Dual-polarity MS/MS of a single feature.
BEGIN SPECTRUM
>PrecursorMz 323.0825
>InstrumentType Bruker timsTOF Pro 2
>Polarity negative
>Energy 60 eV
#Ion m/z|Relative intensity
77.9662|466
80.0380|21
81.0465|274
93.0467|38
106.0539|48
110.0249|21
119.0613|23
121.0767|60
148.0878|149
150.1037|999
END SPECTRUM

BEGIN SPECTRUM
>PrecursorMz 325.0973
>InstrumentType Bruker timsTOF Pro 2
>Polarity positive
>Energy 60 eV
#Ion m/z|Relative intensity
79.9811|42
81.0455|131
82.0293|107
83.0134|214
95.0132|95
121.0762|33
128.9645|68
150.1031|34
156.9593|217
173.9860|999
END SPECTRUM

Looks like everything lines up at 324.0898 from 323.0825 as [M-H]-; 324.0900 from 325.0973 as [M+H]+ neutral.
- What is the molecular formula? C13H16N4O4S
- Fragment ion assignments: from the [M+H]+ precursor, 173.9860 C5H4NO4S+; 156.9593 C5HO4S+; 95.0132 C5H3O2+; 82.0293 C4H4NO+; 81.0455 C4H5N2+
- Name: 4-[3-(1H-pyrazol-5-yl)piperidine-1-carbonyl]furan-2-sulfonamide
- Report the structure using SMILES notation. NS(=O)(=O)c1cc(C(=O)N2CCCC(c3ccn[nH]3)C2)co1
